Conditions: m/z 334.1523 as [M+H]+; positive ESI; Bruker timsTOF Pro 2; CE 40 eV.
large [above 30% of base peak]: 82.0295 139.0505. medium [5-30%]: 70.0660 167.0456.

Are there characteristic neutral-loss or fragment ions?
70.0660 = pyrrolinium (proline/pyrrolidine immonium)
Determine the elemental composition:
C15H19N5O4
Groups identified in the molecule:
amide, pyrrolidine, pyrimidine
Tentative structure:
n1(C)c(=O)ccn(CC(=O)N2CCCC2c2noc(CC)n2)c1=O
